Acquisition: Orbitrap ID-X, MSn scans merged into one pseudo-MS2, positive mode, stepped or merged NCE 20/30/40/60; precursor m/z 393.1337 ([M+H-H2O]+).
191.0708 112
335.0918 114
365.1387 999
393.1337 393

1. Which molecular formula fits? C23H22O7
2. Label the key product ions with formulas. 365.1387 C22H21O5+; 335.0918 C20H15O5+; 191.0708 C11H11O3+
3. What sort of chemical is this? Rotenoids
4. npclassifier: Shikimates and Phenylpropanoids > Isoflavonoids > Rotenoids
5. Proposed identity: Tephrosin
6. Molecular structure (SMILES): CC1(C)C=Cc2c(ccc3c2OC2COc4cc(OC)c(OC)cc4C2(O)C3=O)O1
7. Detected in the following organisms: Derris trifoliata, Amorpha fruticosa, Millettia dura, among others
